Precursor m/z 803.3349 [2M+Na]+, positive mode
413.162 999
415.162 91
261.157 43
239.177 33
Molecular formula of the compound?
C19H26N4O3S
Rings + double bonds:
9
Output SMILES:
O=C(C(O)C1CCCCC1)N1CCN(Cc2nc(-c3cccs3)no2)CC1
State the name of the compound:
2-cyclohexyl-2-hydroxy-1-(4-{[3-(thiophen-2-yl)-1,2,4-oxadiazol-5-yl]methyl}piperazin-1-yl)ethan-1-one
Instrument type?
Bruker timsTOF Pro 2
CE:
40 eV
Collision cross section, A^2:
271.4
